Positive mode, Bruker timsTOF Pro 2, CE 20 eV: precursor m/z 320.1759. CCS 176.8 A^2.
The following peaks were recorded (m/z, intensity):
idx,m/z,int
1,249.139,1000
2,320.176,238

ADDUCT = [M+H]+
FORMULA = C20H21N3O
FRAGMENTS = 249.139 C17H17N2+
GROUPS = amide, secondary amine, nitrile, benzene ring
SMILES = CC(NC(c1ccccc1)C1CC1)C(=O)Nc1cccc(C#N)c1
